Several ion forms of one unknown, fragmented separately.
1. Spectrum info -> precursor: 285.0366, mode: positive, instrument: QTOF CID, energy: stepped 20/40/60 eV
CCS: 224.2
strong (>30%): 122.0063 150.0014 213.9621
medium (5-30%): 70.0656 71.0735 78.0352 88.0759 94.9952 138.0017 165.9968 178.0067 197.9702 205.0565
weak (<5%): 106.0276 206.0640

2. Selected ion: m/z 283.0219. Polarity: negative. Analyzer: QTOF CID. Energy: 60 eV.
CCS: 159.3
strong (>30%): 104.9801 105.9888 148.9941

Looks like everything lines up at 284.0293 from 285.0366 as [M+H]+, 284.0292 from 283.0219 as [M-H]- neutral.
Formula: C11H12N2O3S2
Fragments: from the [M-H]- precursor, 148.9941 C7H3NOS-
Name: N-(1-methylcyclopropyl)-2-oxo-2,3-dihydro-1,3-benzothiazole-6-sulfonamide
Smiles: CC1(NS(=O)(=O)c2ccc3[nH]c(=O)sc3c2)CC1
